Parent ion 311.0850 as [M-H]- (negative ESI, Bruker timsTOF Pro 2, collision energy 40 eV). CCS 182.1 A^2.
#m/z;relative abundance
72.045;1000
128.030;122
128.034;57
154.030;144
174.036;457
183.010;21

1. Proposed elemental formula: C14H14F2N2O4
2. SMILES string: CC(C(=O)O)C(=O)NC1CC(=O)N(c2c(F)cccc2F)C1
